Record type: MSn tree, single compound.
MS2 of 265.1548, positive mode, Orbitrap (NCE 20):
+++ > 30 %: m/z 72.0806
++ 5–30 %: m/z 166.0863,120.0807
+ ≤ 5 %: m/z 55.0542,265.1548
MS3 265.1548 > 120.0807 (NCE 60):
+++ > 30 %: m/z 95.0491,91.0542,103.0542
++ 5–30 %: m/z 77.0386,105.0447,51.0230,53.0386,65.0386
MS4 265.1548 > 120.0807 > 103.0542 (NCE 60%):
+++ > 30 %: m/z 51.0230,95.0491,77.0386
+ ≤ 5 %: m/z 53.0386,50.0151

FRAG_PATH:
C14H21N2O3+ -(C6H11NO3)-> C8H10N+ -(H3N)-> C8H7+
- Adduct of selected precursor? [M+H]+
- Molecular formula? C14H20N2O3
- Common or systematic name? H-val-phe-oh
- SMILES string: CC(C)C(N)C(=O)NC(Cc1ccccc1)C(=O)O
